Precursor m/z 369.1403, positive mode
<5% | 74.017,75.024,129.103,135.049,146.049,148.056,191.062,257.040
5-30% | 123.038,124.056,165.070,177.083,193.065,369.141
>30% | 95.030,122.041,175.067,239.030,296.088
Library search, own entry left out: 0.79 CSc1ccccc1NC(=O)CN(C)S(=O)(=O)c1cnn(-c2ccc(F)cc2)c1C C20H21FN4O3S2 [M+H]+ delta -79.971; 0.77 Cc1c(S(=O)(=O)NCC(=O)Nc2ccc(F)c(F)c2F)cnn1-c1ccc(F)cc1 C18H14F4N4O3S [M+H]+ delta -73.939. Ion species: [M+H]+. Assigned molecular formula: C16H21FN4O3S. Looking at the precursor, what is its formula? C16H22FN4O3S+. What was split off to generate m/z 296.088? C3H7NO. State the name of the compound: N-ethyl-2-[N-ethyl-1-(4-fluorophenyl)-5-methyl-1H-pyrazole-4-sulfonamido]acetamide. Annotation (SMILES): CCNC(=O)CN(CC)S(=O)(=O)c1cnn(-c2ccc(F)cc2)c1C. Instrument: Bruker timsTOF Pro 2. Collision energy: 20/40/60 eV combined. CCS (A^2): 187.0.
